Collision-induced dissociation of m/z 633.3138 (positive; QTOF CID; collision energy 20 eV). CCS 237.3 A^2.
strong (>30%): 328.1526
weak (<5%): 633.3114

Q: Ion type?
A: [2M+Na]+
Q: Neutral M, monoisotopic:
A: 305.1627
Q: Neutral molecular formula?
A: C17H23NO4
Q: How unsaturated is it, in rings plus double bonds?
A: 7
